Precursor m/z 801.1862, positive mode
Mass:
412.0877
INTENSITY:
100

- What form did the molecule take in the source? [2M+Na]+
- Anyone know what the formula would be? C17H19N5O2S2
- Which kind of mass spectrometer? Bruker timsTOF Pro 2
- Which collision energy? 40 eV
- CCS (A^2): 258.4
